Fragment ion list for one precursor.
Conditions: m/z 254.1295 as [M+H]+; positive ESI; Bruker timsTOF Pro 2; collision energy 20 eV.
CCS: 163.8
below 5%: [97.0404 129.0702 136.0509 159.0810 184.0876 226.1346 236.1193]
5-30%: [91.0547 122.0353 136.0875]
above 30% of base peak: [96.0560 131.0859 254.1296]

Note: [M+H]+ assumed; M = 254.1295 - 1.0073 = 253.1222 Da.
Within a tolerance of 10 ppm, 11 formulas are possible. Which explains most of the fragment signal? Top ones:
C12H16FN3O2 -1.7 ppm, 96%
C15H15N3O +2.8 ppm, 99%
C8H12FN9 +8.9 ppm, 80%
Chosen: C15H15N3O. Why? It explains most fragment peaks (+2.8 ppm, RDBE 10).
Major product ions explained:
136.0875 C7H10N3+, loss of C8H6O
131.0859 C10H11+, loss of C5H5N3O
122.0353 C5H4N3O+, loss of C10H12
96.0560 C4H6N3+, loss of C11H10O
91.0547 C7H7+, loss of C8H9N3O; benzyl/tropylium
Structure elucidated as c1ccccc1C(C(=O)Nc1cnccn1)C1CC1; its formula is C15H15N3O.
